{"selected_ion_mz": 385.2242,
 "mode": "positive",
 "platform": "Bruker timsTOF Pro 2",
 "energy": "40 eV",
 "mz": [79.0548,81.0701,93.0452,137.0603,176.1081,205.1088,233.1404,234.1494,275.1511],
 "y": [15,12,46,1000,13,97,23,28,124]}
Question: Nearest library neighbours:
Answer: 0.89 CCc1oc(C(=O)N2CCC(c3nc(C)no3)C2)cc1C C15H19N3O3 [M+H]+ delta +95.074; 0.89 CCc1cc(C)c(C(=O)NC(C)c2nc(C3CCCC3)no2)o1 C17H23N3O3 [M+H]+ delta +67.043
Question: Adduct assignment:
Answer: [M+H]+
Question: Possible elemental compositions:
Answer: C21H28N4O3 (+2.0 ppm), C18H32ClF3N2O (+3.6 ppm), C16H37ClN4S2 (+5.5 ppm), C16H26F2N8O (-7.4 ppm), C15H33ClN4O5 (+7.7 ppm); 59 CHNOPSFCl formulas within 10 ppm
Question: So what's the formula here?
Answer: C21H28N4O3
Question: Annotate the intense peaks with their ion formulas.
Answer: 275.1511 C14H19N4O2+, 205.1088 C10H13N4O+, 137.0603 C8H9O2+, 93.0452 C5H5N2+
Question: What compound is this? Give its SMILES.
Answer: CC(=O)N(Cc1cncnc1)C1CCCN(C(=O)c2oc(CC)cc2C)CC1
